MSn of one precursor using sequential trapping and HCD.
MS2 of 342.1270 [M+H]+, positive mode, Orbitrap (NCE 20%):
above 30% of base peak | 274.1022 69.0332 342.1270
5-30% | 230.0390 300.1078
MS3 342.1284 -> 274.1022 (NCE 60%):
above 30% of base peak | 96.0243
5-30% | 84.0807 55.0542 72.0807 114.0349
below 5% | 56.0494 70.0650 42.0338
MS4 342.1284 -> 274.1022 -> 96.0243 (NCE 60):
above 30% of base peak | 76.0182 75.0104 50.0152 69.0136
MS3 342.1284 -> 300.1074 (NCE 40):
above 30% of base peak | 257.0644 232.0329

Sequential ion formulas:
C15H21FN3O3S+ -(C4H4O)-> C11H17FN3O2S+ -(C6H14N2O2S)-> C5H3FN+
C15H21FN3O3S+ -(CH2N2)-> C14H19FNO3S+
Formula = C15H20FN3O3S
Smiles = CC1(C)CN(C(=O)C2CC2)CCN1S(=O)(=O)c1cncc(F)c1
